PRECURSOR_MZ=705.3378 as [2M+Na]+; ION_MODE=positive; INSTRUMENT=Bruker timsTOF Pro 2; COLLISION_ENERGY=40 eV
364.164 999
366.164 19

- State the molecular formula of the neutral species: C19H23N3O3
